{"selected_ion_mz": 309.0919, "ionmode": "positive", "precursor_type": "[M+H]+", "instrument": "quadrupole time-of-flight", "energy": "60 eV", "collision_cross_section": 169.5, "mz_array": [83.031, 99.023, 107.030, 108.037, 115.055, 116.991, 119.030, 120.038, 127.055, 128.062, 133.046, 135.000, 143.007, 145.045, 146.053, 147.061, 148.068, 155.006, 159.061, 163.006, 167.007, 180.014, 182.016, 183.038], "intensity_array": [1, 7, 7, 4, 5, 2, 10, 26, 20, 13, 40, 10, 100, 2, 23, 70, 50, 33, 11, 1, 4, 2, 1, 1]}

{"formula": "C14H14ClFN4O", "smiles": "O=C(Cn1ccnn1)NCC1(c2ccc(F)cc2Cl)CC1"}
